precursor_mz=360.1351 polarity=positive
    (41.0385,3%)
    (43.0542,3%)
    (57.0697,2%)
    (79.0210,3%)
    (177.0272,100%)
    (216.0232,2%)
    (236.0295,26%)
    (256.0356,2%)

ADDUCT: [M+H]+
NEUTRAL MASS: 359.1279
FORMULA: C16H20F3N3OS
FRAGMENTS: 236.0295 C10H7FN3OS+; 177.0272 C6H4F3N2O+
DIAGNOSTIC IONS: 57.0697 = butyl cation
CLASS: Organoheterocyclic compounds > Azoles > Pyrazoles
GROUPS: amide, thiophene, pyrazole, trifluoromethyl
SMILES: CC(C)CC(C)c1sccc1NC(=O)c1cn(C)nc1C(F)(F)F
NAME: Penthiopyrad
INSTRUMENT: Orbitrap ID-X
COLLISION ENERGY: 60% (normalized)
